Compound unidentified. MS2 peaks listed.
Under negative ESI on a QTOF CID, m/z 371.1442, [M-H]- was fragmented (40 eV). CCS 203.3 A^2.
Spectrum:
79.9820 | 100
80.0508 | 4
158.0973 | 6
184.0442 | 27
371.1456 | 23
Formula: C20H24N2O3S
Report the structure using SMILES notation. Cc1cc(S(N)(=O)=O)cc(C(=O)NC2CC(C)(C)c3ccccc32)c1C
Best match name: N-(3,3-dimethyl-2,3-dihydro-1H-inden-1-yl)-2,3-dimethyl-5-sulfamoylbenzamide
